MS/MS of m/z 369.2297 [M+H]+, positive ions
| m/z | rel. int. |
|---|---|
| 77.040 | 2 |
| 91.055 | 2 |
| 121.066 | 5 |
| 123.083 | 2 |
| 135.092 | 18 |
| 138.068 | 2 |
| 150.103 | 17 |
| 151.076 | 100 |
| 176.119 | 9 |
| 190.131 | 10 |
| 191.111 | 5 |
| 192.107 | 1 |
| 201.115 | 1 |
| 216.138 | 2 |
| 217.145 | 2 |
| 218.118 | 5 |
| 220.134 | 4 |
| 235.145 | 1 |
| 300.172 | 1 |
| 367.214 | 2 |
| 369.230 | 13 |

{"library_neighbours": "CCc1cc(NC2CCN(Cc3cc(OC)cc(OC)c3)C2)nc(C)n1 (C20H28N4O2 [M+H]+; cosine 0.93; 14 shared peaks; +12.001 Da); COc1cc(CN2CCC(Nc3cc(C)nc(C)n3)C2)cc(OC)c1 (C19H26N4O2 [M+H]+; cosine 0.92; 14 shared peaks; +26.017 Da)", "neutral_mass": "368.2212", "formula": "C21H28N4O2", "fragments": "220.134 C13H18NO2+, 218.118 C13H16NO2+, 176.119 C10H14N3+, 151.076 C9H11O2+, 150.103 C8H12N3+, 135.092 C8H11N2+, 121.066 C8H9O+", "smiles": "COc1cc(CN2CCC(Nc3cc(C)nc(C4CC4)n3)C2)cc(OC)c1", "instrument": "Bruker timsTOF Pro 2", "collision_energy": "40 eV", "ccs": "197.6"}
